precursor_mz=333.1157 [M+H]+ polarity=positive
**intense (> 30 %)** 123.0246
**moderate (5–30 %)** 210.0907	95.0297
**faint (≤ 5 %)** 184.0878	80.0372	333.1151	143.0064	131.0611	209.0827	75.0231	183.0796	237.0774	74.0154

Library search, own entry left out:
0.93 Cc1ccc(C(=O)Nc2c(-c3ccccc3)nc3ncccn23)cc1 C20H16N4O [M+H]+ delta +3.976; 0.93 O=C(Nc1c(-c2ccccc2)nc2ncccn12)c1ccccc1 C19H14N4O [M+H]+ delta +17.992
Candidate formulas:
C19H13FN4O (+3.3 ppm), C11H17FN6O3S (+5.2 ppm), C17H23Cl2FO (-7.8 ppm), C12H10F2N10 (+7.9 ppm); 74 CHNOPSFCl formulas within 10 ppm
Predicted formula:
C19H13FN4O
Give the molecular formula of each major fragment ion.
123.0246 C7H4FO+; 95.0297 C6H4F+
Structure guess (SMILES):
O=C(Nc1c(-c2ccccc2)nc2ncccn12)c1ccc(F)cc1
Instrument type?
Bruker timsTOF Pro 2
Which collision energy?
40 eV
Collision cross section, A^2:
177.9
